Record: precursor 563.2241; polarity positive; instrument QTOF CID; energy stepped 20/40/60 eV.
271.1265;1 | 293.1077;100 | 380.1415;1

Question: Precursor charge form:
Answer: [2M+Na]+
Question: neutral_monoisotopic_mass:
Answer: 270.1180
Question: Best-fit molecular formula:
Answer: C13H16F2N2O2
